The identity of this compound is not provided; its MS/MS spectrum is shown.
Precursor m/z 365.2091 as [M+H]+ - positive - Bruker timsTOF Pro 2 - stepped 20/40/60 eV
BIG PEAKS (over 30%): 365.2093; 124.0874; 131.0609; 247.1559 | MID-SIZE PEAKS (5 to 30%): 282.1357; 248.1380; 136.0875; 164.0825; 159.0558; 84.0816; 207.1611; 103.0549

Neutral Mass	364.2012
Precursor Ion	C20H25N6O+
Fragments	247.1559 C13H19N4O+; 131.0609 C8H7N2+; 124.0874 C6H10N3+
Diagnostic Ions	84.0816 = tetrahydropyridinium (piperidine type)
Formula	C20H24N6O
Rdbe	12
Groups	amide, benzene ring, piperidine, pyrazole
Smiles	c1cccc2nn(CC(=O)N3CCCCC3c3nnc4n3CCCC4)cc12
